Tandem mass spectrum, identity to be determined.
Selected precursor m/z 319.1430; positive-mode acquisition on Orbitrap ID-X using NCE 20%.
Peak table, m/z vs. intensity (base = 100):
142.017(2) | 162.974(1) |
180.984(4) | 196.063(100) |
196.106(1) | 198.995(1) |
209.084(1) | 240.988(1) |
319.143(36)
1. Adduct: [M+H]+
2. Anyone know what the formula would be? C15H19ClN6
3. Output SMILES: c1nc(N(C)C2CCCN(c3ncc(Cl)cn3)C2)ncc1C
